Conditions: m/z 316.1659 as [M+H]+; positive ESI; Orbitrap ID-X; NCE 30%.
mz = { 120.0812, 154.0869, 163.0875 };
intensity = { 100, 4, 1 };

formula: C17H21N3O3
fragments: 154.0869 C8H12NO2+; 120.0812 C8H10N+
groups: urea, pyridine, morpholine, furan
smiles: Cc1cnccc1CCNC(=O)N1CCOC(c2ccco2)C1
